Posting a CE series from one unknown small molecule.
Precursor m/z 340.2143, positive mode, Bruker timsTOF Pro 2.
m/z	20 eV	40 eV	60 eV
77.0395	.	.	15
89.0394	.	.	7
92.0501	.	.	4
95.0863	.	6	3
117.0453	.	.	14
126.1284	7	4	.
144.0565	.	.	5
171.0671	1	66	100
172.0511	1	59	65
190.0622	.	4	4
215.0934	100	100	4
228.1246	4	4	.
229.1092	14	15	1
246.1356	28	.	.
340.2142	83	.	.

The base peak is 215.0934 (C11H11N4O+) when the collision energy is low and 171.0671 (C9H7N4+) when it is high.
{"adduct": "[M+H]+", "fragments": "246.1356 C12H16N5O+, 229.1092 C12H13N4O+, 215.0934 C11H11N4O+, 172.0511 C9H6N3O+, 171.0671 C9H7N4+, 77.0395 C6H5+", "formula": "C19H25N5O", "smiles": "CN1CCN(C(=O)c2ncn(-c3ccccc3)n2)C2(CCCCC2)C1"}
